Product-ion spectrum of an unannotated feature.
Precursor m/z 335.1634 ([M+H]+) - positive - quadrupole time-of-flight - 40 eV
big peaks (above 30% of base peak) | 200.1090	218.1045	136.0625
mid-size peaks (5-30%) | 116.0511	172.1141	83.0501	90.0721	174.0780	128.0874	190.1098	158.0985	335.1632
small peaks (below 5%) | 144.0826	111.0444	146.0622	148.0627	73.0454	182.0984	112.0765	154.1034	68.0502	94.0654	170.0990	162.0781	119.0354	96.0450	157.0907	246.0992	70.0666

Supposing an [M+H]+ ion, M works out to 335.1634 - 1.0073 = 334.1561 Da.
My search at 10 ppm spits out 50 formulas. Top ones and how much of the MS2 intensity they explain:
C15H19FN6O2 +2.3 ppm, 100%
C13H24FN4O3P -2.6 ppm, 100%
C14H24ClFN4O2 -3.2 ppm, 100%
C14H23FN2O6 +6.3 ppm, 100%
Candidates C15H19FN6O2 and C14H23FN2O6 share identical fragment coverage; final call C15H19FN6O2 (+2.3 ppm, RDBE 9).
Annotated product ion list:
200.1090 C10H15FNO2+, loss of C5H5N5
172.1141 C9H15FNO+, loss of C6H5N5O
158.0985 C8H13FNO+, loss of C7H7N5O
144.0826 C7H11FNO+, loss of C8H9N5O
128.0874 C7H11FN+, loss of C8H9N5O2
116.0511 C5H7FNO+, loss of C10H13N5O
111.0444 C6H7O2+, loss of C9H13FN6
90.0721 C4H9FN+, loss of C11H11N5O2
83.0501 C5H7O+, loss of C10H13FN6O
Fragment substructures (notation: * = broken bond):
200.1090 *CC1CCC(C(=O)N2CC(C)(F)C2)O1
158.0985 *CCC(*)C(=O)N1CC(C)(F)C1
144.0826 *CC(*)C(=O)N1CC(C)(F)C1
116.0511 *C(=O)N1CC(C)(F)C1
Answer: rac-9-{[(2R,5S)-5-(3-fluoro-3-methylazetidine-1-carbonyl)oxolan-2-yl]methyl}-9H-purin-6-amine; C15H19FN6O2; CC1(F)CN(C(=O)C2CCC(Cn3cnc4c(N)ncnc43)O2)C1
